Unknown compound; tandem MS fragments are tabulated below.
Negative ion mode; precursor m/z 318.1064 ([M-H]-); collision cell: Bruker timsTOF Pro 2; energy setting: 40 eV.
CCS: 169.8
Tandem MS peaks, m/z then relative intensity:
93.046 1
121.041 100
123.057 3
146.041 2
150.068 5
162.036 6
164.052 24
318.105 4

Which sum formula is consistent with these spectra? C16H15F2N3O2
Predicted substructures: amide; benzene ring; pyrimidine; aryl fluoride
Translate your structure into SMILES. O=C(CCc1cc(F)ccc1F)N1CCc2nc[nH]c(=O)c2C1
